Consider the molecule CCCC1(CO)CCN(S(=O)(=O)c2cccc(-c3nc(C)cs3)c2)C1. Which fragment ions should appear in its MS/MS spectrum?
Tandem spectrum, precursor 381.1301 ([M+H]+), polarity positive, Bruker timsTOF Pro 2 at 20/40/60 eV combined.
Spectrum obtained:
> 30 %: [174.038 / 381.132]
5–30 %: [96.082 / 363.120]
≤ 5 %: [82.066 / 124.113 / 125.120 / 147.027 / 159.014 / 238.000 / 240.016 / 267.027]
Ion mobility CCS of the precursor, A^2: 186.4
